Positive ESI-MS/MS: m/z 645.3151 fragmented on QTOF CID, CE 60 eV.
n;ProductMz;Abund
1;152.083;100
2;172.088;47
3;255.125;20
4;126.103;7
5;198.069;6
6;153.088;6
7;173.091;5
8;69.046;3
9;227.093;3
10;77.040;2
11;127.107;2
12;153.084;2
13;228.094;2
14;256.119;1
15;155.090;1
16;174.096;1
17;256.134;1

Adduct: [2M+H]+
Formula: C17H18N6O
Fragments: 255.125 C14H15N4O+; 172.088 C10H10N3+; 152.083 C7H10N3O+
Smiles: c1cccc(-c2ccc(NC(=O)NCCCn3ccnc3)nn2)c1
Name: 3-[3-(1H-imidazol-1-yl)propyl]-1-(6-phenylpyridazin-3-yl)urea
